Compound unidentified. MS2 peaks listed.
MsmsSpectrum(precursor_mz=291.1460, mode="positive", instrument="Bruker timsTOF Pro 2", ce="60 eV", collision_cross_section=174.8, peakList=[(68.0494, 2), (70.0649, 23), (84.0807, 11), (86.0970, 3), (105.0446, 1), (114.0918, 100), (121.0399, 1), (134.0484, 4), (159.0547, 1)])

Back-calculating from [M+H]+, 291.1460 - 1.0073 yields a neutral mass of 290.1387 Da.
Taking C14H18N4O3 from the 19 candidates at 10 ppm (+2.9 ppm error, RDBE 8).
Breaking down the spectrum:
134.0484 C7H6N2O+, loss of C7H13N2O2
114.0918 C6H12NO+, loss of C8H7N3O2
86.0970 C5H12N+, loss of C9H7N3O3
84.0807 C5H10N+, loss of C9H9N3O3
70.0649 C4H8N+, loss of C10H11N3O3
Match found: C14H18N4O3 / CC(C(=O)Nc1ccc2[nH]c(=O)[nH]c2c1)N1CCOCC1
